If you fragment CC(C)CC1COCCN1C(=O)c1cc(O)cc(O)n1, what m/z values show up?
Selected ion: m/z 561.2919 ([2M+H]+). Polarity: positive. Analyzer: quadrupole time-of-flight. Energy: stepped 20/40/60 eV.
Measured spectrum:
# +++, over 30%
281.1506 [C14H21N2O4+]
# ++, 5 to 30%
181.0615 [C8H9N2O3+], 199.0724 [C8H11N2O4+], 138.0192 [C6H4NO3+]
# +, up to 5%
110.0243 [C5H4NO2+], 137.0352 [C6H5N2O2+]
